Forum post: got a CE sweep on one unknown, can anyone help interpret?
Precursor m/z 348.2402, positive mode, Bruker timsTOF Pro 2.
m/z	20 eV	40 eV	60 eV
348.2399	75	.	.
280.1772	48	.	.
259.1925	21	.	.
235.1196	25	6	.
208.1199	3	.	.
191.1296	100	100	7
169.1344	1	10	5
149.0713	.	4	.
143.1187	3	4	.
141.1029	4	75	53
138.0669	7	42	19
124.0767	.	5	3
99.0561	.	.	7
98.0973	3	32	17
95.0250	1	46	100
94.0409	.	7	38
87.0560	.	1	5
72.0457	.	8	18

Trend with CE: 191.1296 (C10H15N4+) dominant early, 95.0250 (C4H3N2O+) dominant late.
adduct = [M+H]+
fragments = 280.1772 C13H22N5O2+, 259.1925 C15H23N4+, 235.1196 C11H15N4O2+, 191.1296 C10H15N4+, 169.1344 C9H17N2O+, 141.1029 C7H13N2O+, 138.0669 C6H8N3O+, 98.0973 C6H12N+
formula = C18H29N5O2
smiles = CN(C)C(=O)N1CCN(C(=O)c2ccnn2C2CCCC2)C(C)(C)C1
name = 4-(1-cyclopentyl-1H-pyrazole-5-carbonyl)-N,N,3,3-tetramethylpiperazine-1-carboxamide
